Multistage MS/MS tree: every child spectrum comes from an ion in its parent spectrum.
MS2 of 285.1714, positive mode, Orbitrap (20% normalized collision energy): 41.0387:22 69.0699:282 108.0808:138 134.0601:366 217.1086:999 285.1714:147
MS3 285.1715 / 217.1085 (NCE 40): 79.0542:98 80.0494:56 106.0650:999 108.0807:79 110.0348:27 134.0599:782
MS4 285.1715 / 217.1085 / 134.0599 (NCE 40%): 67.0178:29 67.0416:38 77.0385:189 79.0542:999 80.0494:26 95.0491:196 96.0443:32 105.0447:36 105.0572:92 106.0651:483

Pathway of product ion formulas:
C16H21N4O+, minus C5H8 gives C11H13N4O+, minus C3H5N3 gives C8H8NO+
Q: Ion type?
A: [M+H]+
Q: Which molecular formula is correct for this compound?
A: C16H20N4O
Q: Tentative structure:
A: O=C(Nc1cnn(C(C)C2CC2)c1)c1cc[nH]c1C1CC1
